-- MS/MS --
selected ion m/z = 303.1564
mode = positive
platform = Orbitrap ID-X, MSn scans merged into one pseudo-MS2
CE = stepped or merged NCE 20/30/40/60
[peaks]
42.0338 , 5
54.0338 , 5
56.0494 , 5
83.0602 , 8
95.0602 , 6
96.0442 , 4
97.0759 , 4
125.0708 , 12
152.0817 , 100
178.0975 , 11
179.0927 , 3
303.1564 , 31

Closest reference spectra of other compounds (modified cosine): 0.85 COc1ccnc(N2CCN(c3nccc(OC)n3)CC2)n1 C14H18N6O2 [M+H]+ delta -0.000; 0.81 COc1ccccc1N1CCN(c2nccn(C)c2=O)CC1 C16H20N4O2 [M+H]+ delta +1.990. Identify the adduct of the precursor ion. [M+H]+. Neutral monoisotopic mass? 302.1491. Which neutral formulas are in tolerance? C14H18N6O2 (0.0 ppm), C10H23FN2O7 (+0.6 ppm), C14H26N2OS2 (+1.5 ppm), C9H19ClN10 (+2.8 ppm); 14 CHNOPSFCl formulas within 5 ppm. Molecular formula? C14H18N6O2. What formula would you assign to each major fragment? 178.0975 C9H12N3O+, 152.0817 C7H10N3O+, 83.0602 C4H7N2+. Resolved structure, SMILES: COc1ccnc(N2CCN(c3nccn(C)c3=O)CC2)n1. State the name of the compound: 3-[4-(4-methoxypyrimidin-2-yl)piperazin-1-yl]-1-methyl-1,2-dihydropyrazin-2-one.
